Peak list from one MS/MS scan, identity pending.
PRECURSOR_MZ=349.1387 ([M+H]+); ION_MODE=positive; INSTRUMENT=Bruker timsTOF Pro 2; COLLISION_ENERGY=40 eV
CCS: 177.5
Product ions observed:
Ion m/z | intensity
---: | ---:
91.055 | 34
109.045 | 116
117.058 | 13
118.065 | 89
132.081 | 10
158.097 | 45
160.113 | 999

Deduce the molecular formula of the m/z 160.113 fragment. C11H14N+
Single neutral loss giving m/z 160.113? C7H8FNO2S
Empirical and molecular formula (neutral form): C18H21FN2O2S
Top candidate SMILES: O=S(=O)(Cc1ccc(F)cc1)NCc1ccccc1N1CCCC1
